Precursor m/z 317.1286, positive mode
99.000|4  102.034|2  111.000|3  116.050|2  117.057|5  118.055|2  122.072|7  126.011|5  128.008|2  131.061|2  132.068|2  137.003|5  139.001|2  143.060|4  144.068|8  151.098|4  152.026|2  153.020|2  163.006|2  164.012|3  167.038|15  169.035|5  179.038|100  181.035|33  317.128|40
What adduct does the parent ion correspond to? [M+H]+
Neutral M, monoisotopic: 316.1203
What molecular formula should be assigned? C15H17ClN6
What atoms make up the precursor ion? C15H18ClN6+
Major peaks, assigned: 179.038 C9H8ClN2+; 167.038 C8H8ClN2+; 151.098 C7H11N4+; 144.068 C9H8N2+; 122.072 C6H8N3+
Propose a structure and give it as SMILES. Cn1c(CNC2CCc3ncnn3C2)nc2cc(Cl)ccc21
Known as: N-[(5-chloro-1-methyl-1H-1,3-benzodiazol-2-yl)methyl]-5H,6H,7H,8H-[1,2,4]triazolo[1,5-a]pyridin-6-amine
Instrument: Bruker timsTOF Pro 2
Which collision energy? 20/40/60 eV combined
CCS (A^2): 169.3
